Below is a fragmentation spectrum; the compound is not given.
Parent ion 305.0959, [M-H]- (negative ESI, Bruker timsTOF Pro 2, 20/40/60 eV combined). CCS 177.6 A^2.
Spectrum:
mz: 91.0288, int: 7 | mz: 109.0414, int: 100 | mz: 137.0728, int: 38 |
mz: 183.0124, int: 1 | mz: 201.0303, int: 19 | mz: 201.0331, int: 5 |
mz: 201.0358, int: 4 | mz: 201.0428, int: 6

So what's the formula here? C15H18N2O3S
Write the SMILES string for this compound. O=C(NCCS(=O)(=O)CCc1ccccc1)c1ccc[nH]1
